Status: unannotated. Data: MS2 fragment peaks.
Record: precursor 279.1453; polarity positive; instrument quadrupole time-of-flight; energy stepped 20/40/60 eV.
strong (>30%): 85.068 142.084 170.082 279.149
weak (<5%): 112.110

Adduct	[M+H]+
Formula	C13H18N4O3
Smiles	Cc1ncc(NC(=O)CN2CCCCC(O)C2=O)cn1
